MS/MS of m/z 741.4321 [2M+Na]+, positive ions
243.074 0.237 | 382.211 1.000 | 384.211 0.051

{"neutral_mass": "359.2209", "formula": "C20H29N3O3", "fragments": "382.211 C20H29N3NaO3+, 243.074 C11H12N2NaO3+", "groups": "amide, methoxy, urea, benzene ring", "smiles": "COCC(=O)Nc1cccc(CNC(=O)N2CC3CCCCCCC32)c1", "instrument": "Bruker timsTOF Pro 2", "collision_energy": "60 eV", "ccs": "273.2"}
